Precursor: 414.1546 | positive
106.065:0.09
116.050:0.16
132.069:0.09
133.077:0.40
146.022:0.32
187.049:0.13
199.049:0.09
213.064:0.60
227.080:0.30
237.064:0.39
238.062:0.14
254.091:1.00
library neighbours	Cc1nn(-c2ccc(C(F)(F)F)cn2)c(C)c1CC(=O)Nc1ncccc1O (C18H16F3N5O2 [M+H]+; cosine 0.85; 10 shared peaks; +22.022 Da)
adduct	[M+H]+
formula	C21H18F3N5O
precursor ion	C21H19F3N5O+
fragments	254.091 C12H11F3N3+, 237.064 C12H8F3N2+, 146.022 C6H3F3N+, 116.050 C8H6N+
name	2-{3,5-dimethyl-1-[5-(trifluoromethyl)pyridin-2-yl]-1H-pyrazol-4-yl}-N-(1H-indol-4-yl)acetamide
smiles	Cc1nn(-c2ccc(C(F)(F)F)cn2)c(C)c1CC(=O)Nc1cccc2[nH]ccc12
instrument	Bruker timsTOF Pro 2
collision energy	60 eV
ccs	198.7
